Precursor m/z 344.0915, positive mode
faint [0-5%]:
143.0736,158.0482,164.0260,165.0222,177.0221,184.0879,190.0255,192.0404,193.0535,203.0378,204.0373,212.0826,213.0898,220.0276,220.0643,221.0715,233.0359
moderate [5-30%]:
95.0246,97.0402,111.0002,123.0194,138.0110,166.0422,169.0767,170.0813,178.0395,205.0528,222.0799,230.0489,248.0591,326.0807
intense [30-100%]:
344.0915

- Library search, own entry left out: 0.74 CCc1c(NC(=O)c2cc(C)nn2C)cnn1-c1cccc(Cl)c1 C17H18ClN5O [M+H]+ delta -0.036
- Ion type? [M+H]+
- Give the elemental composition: C16H14ClN5O2
- Structure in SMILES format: CCc1c(NC(=O)c2ccc(=O)[nH]n2)cnn1-c1cccc(Cl)c1
- MS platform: Bruker timsTOF Pro 2
- Energy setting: stepped 20/40/60 eV
- CCS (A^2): 185.7
